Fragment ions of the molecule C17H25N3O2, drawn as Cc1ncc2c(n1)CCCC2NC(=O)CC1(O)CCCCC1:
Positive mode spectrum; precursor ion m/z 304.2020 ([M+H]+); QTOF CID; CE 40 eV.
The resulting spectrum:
       M/Z     Height        Ion
   79.0548          5      C6H7+
   81.0702          5      C6H9+
   95.0857          2     C7H11+
  106.0657          9     C7H8N+
  140.1075          7   C8H14NO+
  145.0767         10    C9H9N2+
  147.0922        100   C9H11N2+
  164.1190          6   C9H14N3+
  190.0981          3 C10H12N3O+
Collision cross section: 176.7
